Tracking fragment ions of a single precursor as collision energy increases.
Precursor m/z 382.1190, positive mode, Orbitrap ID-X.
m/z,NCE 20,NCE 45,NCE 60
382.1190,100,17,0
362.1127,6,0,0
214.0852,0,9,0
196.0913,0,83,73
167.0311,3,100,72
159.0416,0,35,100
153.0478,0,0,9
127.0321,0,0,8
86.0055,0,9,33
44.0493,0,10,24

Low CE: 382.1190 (C18H19F3N3OS+) most intense. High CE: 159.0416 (C8H6F3+) most intense.
Question: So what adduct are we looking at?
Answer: [M+H]+
Question: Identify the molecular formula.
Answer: C18H18F3N3OS
Question: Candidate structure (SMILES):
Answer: O=C(Cc1ccc(C(F)(F)F)cc1)N1CC2CN(c3nccs3)CC2C1
